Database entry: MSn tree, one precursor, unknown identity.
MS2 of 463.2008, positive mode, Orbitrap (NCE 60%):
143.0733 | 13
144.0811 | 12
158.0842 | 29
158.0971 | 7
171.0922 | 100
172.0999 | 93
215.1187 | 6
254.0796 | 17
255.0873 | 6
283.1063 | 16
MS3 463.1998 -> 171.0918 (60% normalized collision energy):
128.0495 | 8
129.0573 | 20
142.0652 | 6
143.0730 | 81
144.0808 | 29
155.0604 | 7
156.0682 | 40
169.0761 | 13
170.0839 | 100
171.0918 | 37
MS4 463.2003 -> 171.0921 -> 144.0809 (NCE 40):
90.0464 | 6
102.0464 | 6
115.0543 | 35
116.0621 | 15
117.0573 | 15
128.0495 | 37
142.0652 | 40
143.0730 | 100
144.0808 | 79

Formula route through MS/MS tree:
C25H27F4N2O2+ -(C14H16F4O2)-> C11H11N2+ -(CHN)-> C10H10N+
Precursor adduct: [M+H]+
Predicted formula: C25H26F4N2O2
Q: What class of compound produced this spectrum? Aminoquinolines and derivatives
What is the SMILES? Cc1ccc2c(NCC(O)(CC(C)(C)c3cc(F)cc4c3OCC4)C(F)(F)F)cccc2n1
So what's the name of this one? Mapracorat
